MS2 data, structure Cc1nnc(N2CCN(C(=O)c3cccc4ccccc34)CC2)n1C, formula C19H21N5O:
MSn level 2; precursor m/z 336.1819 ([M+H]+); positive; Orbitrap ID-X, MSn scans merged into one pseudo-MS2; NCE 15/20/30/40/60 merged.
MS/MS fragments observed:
strong at m/z 145.065 / 155.049 / 155.060 / 336.182.
medium at m/z 95.049 / 126.046 / 127.054.
weak at m/z 51.023 / 75.023 / 77.039 / 91.054 / 103.054 / 115.054 / 117.070.
